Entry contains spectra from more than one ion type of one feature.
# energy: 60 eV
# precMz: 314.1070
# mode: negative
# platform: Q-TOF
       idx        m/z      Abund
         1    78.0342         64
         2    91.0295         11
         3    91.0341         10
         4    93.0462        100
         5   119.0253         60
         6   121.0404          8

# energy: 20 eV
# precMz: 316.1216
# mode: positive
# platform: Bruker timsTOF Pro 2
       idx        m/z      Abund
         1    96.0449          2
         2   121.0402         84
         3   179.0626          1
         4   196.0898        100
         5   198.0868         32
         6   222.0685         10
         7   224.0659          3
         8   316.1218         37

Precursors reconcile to 315.1143 from 314.1070 as [M-H]-, 315.1143 from 316.1216 as [M+H]+.
Q: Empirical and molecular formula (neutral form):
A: C17H18ClN3O
Q: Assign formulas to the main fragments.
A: from the [M+H]+ precursor, 222.0685 C12H13ClNO+, 196.0898 C11H15ClN+, 121.0402 C6H5N2O+
Q: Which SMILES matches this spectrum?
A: O=C(Nc1ccncc1)N1CCCCC1c1cccc(Cl)c1
Q: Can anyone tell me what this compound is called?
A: 2-(3-chlorophenyl)-N-(pyridin-4-yl)piperidine-1-carboxamide
